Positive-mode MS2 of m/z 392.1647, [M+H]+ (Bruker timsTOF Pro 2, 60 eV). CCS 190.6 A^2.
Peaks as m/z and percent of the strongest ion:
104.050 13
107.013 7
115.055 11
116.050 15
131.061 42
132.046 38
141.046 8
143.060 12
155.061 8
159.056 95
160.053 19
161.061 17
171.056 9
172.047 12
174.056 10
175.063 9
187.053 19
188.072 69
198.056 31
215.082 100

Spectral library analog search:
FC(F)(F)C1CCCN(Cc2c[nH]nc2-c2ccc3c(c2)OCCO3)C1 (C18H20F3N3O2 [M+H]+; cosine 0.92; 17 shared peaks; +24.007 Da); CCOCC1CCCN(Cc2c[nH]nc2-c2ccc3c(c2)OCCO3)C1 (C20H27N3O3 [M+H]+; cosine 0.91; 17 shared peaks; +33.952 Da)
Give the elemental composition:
C19H25N3O4S
Note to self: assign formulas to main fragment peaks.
215.082 C12H11N2O2+; 198.056 C12H8NO2+; 159.056 C9H7N2O+; 132.046 C5H10NOS+; 131.061 C8H7N2+
Structure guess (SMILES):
C(c1c[nH]nc1-c1ccc2c(c1)OCCO2)N1CCC(S(=O)(=O)CC)CC1
